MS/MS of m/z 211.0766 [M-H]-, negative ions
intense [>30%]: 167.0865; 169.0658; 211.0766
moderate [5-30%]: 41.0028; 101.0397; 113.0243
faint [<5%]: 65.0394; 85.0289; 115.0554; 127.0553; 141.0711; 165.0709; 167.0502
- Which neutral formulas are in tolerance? C5H14FN4O2P (+0.2 ppm), C6H14ClFN4O (-0.7 ppm), C14H12O2 (+0.7 ppm), C9H13ClN4 (+4.7 ppm); 9 CHNOPSFCl formulas within 5 ppm
- So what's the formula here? C14H12O2
- Label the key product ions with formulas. 167.0865 C13H11-, 101.0397 C8H5-, 65.0394 C5H5-
- Chemical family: Stilbenes
- NPClassifier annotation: Shikimates and Phenylpropanoids / Stilbenoids
- Known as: Pinosylvin
- Proposed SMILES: Oc1cc(O)cc(C=Cc2ccccc2)c1
- What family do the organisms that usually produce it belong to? Pinaceae
- MS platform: Orbitrap ID-X, MSn scans merged into one pseudo-MS2
- Which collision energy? NCE 20/40/45/60 merged
